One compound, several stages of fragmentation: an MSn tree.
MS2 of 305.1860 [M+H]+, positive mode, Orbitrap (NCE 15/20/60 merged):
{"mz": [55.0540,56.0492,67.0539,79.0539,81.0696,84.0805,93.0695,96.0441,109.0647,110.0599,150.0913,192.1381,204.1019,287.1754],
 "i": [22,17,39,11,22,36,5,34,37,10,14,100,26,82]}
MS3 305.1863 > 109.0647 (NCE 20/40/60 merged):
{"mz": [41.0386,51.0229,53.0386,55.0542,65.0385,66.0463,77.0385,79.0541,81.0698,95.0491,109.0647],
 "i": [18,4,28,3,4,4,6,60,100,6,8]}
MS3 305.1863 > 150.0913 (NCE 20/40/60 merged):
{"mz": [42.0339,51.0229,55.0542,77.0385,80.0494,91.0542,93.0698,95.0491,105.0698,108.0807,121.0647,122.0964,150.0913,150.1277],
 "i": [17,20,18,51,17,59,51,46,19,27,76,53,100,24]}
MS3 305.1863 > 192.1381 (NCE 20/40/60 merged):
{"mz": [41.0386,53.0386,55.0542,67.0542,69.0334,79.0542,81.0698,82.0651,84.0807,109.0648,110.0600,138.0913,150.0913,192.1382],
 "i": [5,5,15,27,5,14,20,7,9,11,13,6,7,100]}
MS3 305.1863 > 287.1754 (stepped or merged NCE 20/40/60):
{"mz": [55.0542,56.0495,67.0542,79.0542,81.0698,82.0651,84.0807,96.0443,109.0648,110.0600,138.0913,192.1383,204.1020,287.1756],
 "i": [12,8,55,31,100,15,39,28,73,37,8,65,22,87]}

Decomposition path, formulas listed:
C17H25N2O3+ -(C10H16N2O2)-> C7H9O+
C17H25N2O3+ -(C8H13NO2)-> C9H12NO+
C17H25N2O3+ -(C5H7NO2)-> C12H18NO+
C17H25N2O3+ -(H2O)-> C17H23N2O2+
formula: C17H24N2O3
smiles: CC(O)(CC(=O)N1CCC(Oc2ccccn2)CC1)C1CC1
